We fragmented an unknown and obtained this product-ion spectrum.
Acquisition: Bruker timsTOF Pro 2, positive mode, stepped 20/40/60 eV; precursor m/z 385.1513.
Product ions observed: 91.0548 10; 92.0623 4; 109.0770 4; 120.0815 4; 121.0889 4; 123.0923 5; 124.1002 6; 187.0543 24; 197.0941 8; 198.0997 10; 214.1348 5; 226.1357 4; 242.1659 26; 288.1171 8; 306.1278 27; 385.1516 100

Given [M+H]+, one obtains M = 385.1513 - 1.0073 = 384.1440 Da.
Taking C17H22F2N4O2S from the 118 candidates at 10 ppm (+2.3 ppm error, RDBE 8).
Explaining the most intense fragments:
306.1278 C15H20N3O2S+, loss of C2H3F2N
124.1002 C7H12N2+, loss of C10H11F2N2O2S
91.0548 C7H7+, loss of C10H16F2N4O2S; benzyl/tropylium
Assigned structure CCn1nc(C)c(S(=O)(=O)Nc2ccc3c(c2)CN(CC(F)F)C3)c1C; molecular formula C17H22F2N4O2S.
